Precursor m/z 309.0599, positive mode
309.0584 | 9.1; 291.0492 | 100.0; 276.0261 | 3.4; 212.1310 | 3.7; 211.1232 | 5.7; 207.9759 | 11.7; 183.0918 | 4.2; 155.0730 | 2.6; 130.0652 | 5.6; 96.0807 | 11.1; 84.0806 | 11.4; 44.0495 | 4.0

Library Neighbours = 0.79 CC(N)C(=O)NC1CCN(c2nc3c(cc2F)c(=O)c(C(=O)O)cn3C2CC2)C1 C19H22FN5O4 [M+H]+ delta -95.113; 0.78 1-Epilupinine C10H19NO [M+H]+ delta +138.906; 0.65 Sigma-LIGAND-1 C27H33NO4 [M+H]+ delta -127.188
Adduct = [M+H]+
Neutral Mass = 308.0524
Formula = C14H17BrN2O
Smiles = CN1CCCC1C(O)c1c[nH]c2ccc(Br)cc12
Instrument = Orbitrap ID-X
Collision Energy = stepped or merged NCE 15/20/60
